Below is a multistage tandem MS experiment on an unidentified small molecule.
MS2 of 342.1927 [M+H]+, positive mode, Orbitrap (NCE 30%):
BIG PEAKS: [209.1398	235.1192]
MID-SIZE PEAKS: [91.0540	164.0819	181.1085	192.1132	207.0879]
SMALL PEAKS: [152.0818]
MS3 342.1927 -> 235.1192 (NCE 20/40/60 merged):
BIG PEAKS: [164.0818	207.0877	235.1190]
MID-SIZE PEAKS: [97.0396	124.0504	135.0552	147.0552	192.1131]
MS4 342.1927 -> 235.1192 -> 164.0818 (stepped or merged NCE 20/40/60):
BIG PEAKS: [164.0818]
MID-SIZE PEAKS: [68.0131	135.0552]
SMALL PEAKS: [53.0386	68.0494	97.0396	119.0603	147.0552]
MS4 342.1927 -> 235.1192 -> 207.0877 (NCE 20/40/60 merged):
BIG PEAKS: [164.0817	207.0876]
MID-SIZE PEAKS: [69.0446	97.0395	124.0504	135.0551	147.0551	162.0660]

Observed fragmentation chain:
C18H24N5O2+ -(C7H9N)-> C11H15N4O2+ -(C3H5NO)-> C8H10N3O+
C18H24N5O2+ -(C7H9N)-> C11H15N4O2+ -(C2H4)-> C9H11N4O2+
Candidate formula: C18H23N5O2. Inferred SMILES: CCOc1nccnc1N1CCC(NC(=O)NCc2ccccc2)C1. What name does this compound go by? 1-BENZYL-3-[1-(3-ETHOXYPYRAZIN-2-YL)PYRROLIDIN-3-YL]UREA.
